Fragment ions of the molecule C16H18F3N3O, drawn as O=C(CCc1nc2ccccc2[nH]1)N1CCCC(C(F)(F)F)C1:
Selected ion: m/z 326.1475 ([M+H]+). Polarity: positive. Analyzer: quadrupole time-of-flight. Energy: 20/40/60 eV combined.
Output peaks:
dominant [>30%]: [131.0609 [C8H7N2+], 173.0716 [C10H9N2O+], 326.1483 [C16H19F3N3O+]]
intermediate [5-30%]: [145.0765 [C9H9N2+]]
minor [<5%]: [92.0500 [C6H6N+], 104.0499 [C7H6N+], 154.0845 [C6H11F3N+]]
